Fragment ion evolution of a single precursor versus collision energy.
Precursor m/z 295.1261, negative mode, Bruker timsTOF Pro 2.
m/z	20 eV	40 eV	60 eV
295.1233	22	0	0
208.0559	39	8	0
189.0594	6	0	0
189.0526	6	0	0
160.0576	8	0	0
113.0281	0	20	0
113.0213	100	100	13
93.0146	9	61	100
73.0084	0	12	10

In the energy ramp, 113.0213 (C6H3F2-) starts as the base peak and 93.0146 (C6H2F-) ends as it.
Adduct	[M-H]-
Fragments	113.0213 C6H3F2-, 93.0146 C6H2F-, 73.0084 C6H-
Formula	C15H18F2N2O2
Smiles	O=C(NC(c1cc(F)ccc1F)C1CC1)N1CCOCC1
